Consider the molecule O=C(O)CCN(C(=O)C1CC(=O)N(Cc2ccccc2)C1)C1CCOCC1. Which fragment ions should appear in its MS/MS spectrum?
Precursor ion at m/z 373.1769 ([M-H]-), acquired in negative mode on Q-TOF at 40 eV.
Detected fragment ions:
98.025 (3.0) "C4H4NO2-"
154.088 (7.1) "C8H12NO2-"
169.108 (5.2)
172.099 (2.5) "C8H14NO3-"
182.083 (100.0) "C9H12NO3-"
183.078 (8.4) "C8H11N2O3-"
188.073 (5.1) "C11H10NO2-"
301.158 (4.7) "C17H21N2O3-"
302.156 (3.3)
309.169 (6.2)
Ion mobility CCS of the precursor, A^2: 203.5
